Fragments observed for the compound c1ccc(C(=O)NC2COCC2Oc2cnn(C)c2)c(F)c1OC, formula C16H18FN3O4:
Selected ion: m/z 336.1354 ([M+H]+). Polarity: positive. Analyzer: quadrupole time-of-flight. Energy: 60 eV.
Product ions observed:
m/z 77.039 | 321 <C6H5+>; 82.022 | 65 <C5H3F+>; 95.030 | 804 <C6H4F+>; 97.046 | 82 <C6H6F+>; 99.056 | 72 <C4H7N2O+>; 110.016 | 729; 125.040 | 487 <C7H6FO+>; 153.035 | 999 <C8H6FO2+>.
